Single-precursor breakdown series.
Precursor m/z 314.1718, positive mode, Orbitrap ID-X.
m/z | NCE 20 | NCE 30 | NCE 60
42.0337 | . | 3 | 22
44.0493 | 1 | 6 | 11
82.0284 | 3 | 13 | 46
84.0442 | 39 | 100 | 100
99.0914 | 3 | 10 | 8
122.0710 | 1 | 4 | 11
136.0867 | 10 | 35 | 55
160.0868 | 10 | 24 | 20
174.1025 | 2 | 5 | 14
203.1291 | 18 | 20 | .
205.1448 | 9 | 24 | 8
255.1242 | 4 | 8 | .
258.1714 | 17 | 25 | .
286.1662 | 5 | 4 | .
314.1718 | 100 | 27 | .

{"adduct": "[M+H]+", "fragments": "205.1448 C11H17N4+, 203.1291 C11H15N4+, 174.1025 C10H12N3+, 160.0868 C9H10N3+, 136.0867 C7H10N3+, 122.0710 C6H8N3+, 44.0493 C2H6N+, 42.0337 C2H4N+", "formula": "C15H19N7O", "smiles": "Cc1ccnc(N2CC3CN(C(=O)c4cn(C)nn4)CC3C2)n1"}
